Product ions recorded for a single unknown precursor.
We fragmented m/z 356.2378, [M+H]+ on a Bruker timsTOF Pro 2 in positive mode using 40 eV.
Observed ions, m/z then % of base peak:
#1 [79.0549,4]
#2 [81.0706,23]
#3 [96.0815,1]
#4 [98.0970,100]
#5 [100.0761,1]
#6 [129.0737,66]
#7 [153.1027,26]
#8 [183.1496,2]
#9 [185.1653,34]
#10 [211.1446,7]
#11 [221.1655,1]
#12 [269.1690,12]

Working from [M+H]+: M = 356.2378 - 1.0073 = 355.2305 Da.
There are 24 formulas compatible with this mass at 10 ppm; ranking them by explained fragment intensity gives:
C18H33N3O2S +3.3 ppm, 100%
C11H30FN9OS +7.7 ppm, 89%
C13H31F2N7S -6.9 ppm, 82%
C13H34ClN7S +5.7 ppm, 80%
C18H33N3O2S (+3.3 ppm, RDBE 4) gives the best fit to the product ions.
Fragment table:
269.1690 C14H25N2OS+, loss of morpholine (C4H9NO)
211.1446 C11H19N2O2+, loss of C7H15NS
185.1653 C10H21N2O+, loss of C8H13NOS
153.1027 C8H13N2O+, loss of C10H21NOS
129.0737 C7H13S+, loss of C11H21N3O2
98.0970 C6H12N+, loss of C12H22N2O2S
81.0706 C6H9+, loss of C12H25N3O2S
79.0549 C6H7+, loss of C12H27N3O2S
Each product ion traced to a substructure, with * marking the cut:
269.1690 *CC1CCCCN1C(=O)NCCC1(CSC)CC1
211.1446 *C(=O)N1CCCCC1CN1CCOCC1
185.1653 *N1CCCCC1CN1CCOCC1
129.0737 *CCC1(CSC)CC1
Hence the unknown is CSCC1(CCNC(=O)N2CCCCC2CN2CCOCC2)CC1, corresponding to C18H33N3O2S.
Isomeric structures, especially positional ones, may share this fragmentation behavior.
